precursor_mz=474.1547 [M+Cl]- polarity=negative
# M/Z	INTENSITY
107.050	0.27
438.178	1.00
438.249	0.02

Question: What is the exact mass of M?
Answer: 439.1856
Question: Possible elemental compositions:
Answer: C22H25N5O5 (-0.6 ppm), C16H26N9O4P (+1.7 ppm), C22H28ClF2N3O2 (+3.4 ppm); 73 CHNOPSFCl formulas within 5 ppm
Question: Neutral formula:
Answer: C22H25N5O5
Question: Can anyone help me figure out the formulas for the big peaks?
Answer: 438.178 C22H24N5O5-; 107.050 C7H7O-
Question: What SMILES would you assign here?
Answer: Cc1ccccc1OCC(O)Cn1c(NCc2ccco2)nc2c1c(=O)n(C)c(=O)n2C
Question: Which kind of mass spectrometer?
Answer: Orbitrap ID-X
Question: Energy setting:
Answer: NCE 15
